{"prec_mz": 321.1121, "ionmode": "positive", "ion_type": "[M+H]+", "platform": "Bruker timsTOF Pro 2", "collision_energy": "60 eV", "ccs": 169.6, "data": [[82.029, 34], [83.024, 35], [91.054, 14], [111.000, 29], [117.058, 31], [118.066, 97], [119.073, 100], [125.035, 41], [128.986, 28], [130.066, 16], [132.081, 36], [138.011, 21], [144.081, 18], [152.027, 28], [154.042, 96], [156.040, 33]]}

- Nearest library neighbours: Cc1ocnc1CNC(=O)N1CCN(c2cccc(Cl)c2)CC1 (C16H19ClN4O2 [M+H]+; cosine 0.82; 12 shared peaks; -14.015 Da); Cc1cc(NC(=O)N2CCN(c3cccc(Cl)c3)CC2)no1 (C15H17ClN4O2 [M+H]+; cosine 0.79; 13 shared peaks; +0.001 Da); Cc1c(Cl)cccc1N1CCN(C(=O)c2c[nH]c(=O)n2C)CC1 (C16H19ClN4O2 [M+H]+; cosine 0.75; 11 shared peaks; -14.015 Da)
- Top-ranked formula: C15H17ClN4O2
- Proposed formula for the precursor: C15H18ClN4O2+
- Peak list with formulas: 154.042 C8H9ClN+, 132.081 C9H10N+, 125.035 C5H5N2O2+, 119.073 C8H9N+, 118.066 C8H8N+, 117.058 C8H7N+, 83.024 C3H3N2O+, 82.029 C4H4NO+
- Give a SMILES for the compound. Cc1nnc(CC(=O)N2CCN(c3cccc(Cl)c3)CC2)o1
